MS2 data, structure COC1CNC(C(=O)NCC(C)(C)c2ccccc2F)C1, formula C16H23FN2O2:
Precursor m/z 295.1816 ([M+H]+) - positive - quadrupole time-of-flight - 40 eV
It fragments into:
mz = np.array([68.0503,100.0766,109.0456,123.0612,151.0927,168.1199])
i = np.array([31,100,63,4,7,2])
CCS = 170.4
